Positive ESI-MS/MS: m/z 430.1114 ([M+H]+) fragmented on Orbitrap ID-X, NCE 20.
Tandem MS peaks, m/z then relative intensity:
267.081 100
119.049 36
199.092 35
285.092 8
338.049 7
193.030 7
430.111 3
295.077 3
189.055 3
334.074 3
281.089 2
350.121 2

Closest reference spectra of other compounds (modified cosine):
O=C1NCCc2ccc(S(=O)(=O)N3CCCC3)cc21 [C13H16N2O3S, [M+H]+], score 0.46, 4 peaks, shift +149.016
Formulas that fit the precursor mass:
C22H20FNO5S (-1.2 ppm), C11H22F3N3O9S (+2.9 ppm), C17H23F4NO3S2 (-3.3 ppm), C26H12FN5O (+3.6 ppm), C16H23Cl2F6NO (-4.6 ppm); 123 CHNOPSFCl formulas within 5 ppm
Formula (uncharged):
C22H20FNO5S
For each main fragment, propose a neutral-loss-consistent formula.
338.049 C15H13FNO5S+; 295.077 C18H12FO3+; 267.081 C17H12FO2+; 199.092 C14H12F+; 119.049 C8H7O+
Identify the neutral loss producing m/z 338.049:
C7H8
Moieties:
lactam, sulfone, ketone, benzene ring, aryl fluoride
Structure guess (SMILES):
Cc1ccc(C(O)=C2C(=O)C(=O)N(C3CCS(=O)(=O)C3)C2c2ccccc2F)cc1
